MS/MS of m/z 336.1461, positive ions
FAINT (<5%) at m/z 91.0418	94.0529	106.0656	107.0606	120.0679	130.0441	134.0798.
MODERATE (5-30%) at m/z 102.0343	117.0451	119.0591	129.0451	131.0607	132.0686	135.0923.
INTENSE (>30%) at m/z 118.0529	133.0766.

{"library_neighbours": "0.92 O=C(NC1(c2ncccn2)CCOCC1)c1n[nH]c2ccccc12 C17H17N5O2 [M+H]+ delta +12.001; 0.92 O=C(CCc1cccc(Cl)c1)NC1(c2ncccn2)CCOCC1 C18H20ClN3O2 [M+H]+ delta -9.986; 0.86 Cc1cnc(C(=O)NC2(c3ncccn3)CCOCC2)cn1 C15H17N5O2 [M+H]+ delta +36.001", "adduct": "[M+H]+", "candidate_formulas": "C15H26FNO2S2 (-0.2 ppm), C18H17N5O2 (+1.8 ppm), C16H22N3O3P (-3.1 ppm), C9H23ClFN5O5 (+4.9 ppm), C15H23F2NO3S (+6.4 ppm); 50 CHNOPSFCl formulas within 10 ppm", "formula": "C18H17N5O2", "precursor_ion": "C18H18N5O2+", "fragments": "133.0766 C8H9N2+, 129.0451 C8H5N2+, 118.0529 C7H6N2+", "rdbe": "13", "smiles": "O=C(NC1(c2ncccn2)CCOCC1)c1cnc2ccccc2n1", "name": "N-[4-(pyrimidin-2-yl)oxan-4-yl]quinoxaline-2-carboxamide", "instrument": "Bruker timsTOF Pro 2", "collision_energy": "60 eV", "ccs": "179.5"}
